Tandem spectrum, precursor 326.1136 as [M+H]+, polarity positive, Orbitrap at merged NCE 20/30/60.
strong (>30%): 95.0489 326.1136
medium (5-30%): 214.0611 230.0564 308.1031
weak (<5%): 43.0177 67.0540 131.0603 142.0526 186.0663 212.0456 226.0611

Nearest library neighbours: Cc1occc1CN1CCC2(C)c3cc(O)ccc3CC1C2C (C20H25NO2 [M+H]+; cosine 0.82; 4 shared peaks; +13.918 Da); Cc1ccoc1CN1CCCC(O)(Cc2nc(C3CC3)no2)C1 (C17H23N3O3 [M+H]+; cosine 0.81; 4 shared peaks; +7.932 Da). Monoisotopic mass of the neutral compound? 325.1063. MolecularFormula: C17H15N3O4. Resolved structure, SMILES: Cc1ccc(CC(=O)Nc2cccc(-n3ccc(C(=O)O)n3)c2)o1.
